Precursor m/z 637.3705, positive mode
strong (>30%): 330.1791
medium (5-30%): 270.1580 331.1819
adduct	[2M+Na]+
neutral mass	307.1896
formula	C16H25N3O3
precursor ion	C32H50N6NaO6+
fragments	330.1791 C16H25N3NaO3+; 270.1580 C14H21N3NaO+
smiles	COC(=O)C(NC(=O)c1nc(C)n2c1CCCC2)C(C)(C)C
instrument	Bruker timsTOF Pro 2
collision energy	60 eV
ccs	265.2
